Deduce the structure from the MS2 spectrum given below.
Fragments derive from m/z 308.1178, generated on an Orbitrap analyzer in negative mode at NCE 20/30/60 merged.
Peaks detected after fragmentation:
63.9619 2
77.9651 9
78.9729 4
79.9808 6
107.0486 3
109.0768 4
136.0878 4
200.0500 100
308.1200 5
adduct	[M-H]-
formula	C13H19N5O2S
groups	sulfonamide; imidazole; pyrazole
smiles	CCc1cc(CNS(=O)(=O)c2cn3c(n2)CCCC3)[nH]n1
